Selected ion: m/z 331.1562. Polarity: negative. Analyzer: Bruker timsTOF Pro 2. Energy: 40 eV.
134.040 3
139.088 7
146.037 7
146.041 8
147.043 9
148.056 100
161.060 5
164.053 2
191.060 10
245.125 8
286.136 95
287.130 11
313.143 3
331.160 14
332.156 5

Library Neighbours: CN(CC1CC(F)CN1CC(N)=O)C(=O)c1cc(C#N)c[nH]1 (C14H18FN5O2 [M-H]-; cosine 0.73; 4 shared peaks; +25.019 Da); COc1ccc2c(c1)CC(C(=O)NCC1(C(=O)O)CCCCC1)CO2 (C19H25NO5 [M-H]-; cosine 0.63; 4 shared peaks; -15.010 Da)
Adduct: [M-H]-
Formula: C17H21FN4O2
Fragments: 287.130 C15H16FN4O-; 286.136 C16H17FN3O-; 148.056 C9H7FN-; 146.041 C9H5FN-; 139.088 C7H11N2O-
Groups: amide, tertiary amine, benzene ring, indole, piperidine, aryl fluoride
Smiles: NC(=O)CN1CCCC(NC(=O)Cc2c[nH]c3cc(F)ccc23)C1
